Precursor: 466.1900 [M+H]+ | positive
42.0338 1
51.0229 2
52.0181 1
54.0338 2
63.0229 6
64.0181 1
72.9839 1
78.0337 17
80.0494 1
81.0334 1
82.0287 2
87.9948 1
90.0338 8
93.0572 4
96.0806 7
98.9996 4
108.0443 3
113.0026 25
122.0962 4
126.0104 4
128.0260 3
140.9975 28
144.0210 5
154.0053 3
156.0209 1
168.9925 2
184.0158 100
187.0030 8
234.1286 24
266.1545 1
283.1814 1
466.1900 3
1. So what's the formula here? C23H29ClFN3O4
2. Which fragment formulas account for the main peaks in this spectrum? 234.1286 C14H17FNO+; 184.0158 C8H7ClNO2+; 96.0806 C6H10N+; 90.0338 C6H4N+; 63.0229 C5H3+
3. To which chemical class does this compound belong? Benzenoids > Benzene and substituted derivatives > Benzoic acids and derivatives
4. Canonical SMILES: c1(OC)cc(N)c(Cl)cc1C(=O)NC1CCN(CCCOc2ccc(F)cc2)CC1OC
5. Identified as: cisapride
6. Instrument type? Orbitrap ID-X, MSn scans merged into one pseudo-MS2
7. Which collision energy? stepped or merged NCE 20/30/40/60
